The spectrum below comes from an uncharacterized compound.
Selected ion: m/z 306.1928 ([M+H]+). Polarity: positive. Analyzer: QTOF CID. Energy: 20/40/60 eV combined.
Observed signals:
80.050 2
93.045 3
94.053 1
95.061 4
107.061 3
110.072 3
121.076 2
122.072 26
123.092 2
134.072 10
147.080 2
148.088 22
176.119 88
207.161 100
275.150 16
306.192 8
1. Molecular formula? C15H23N5O2
2. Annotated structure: CNC(=O)CC(=O)N(C)C1CCCN(c2ccc(C)nn2)C1
